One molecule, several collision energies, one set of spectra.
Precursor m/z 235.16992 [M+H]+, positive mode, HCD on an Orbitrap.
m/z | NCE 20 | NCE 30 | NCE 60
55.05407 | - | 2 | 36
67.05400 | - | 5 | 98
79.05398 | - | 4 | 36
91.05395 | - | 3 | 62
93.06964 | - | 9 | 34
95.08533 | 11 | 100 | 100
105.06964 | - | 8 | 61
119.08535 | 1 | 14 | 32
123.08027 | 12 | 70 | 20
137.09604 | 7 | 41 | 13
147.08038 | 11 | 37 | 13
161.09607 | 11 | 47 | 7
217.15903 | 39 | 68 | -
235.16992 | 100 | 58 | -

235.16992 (C15H23O2+) dominates at low energy and 95.08533 (C7H11+) at high energy.
1. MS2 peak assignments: 217.15903 C15H21O+; 161.09607 C11H13O+; 147.08038 C10H11O+; 137.09604 C9H13O+; 123.08027 C8H11O+; 119.08535 C9H11+; 105.06964 C8H9+; 95.08533 C7H11+
2. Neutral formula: C15H22O2
3. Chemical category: Prenol lipids / Sesquiterpenoids
4. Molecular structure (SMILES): CC1CCC2C(C(=O)O)=CC3CC(C)(C)CC132
